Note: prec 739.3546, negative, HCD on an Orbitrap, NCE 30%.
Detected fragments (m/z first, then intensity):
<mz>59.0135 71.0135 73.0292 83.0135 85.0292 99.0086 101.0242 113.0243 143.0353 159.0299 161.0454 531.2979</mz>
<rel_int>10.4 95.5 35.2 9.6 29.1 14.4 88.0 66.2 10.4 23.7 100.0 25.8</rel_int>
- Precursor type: [M+HCOO]-
- Chemical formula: C36H54O13
- Candidate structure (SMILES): COC1CC(OC2CCC3(C=O)C(CCC4C3CCC3(C)C(C5=CC(=O)OC5)CCC43O)C2)OC(C)C1OC1OC(CO)C(O)C(O)C1O
- Proposed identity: Boivinide c
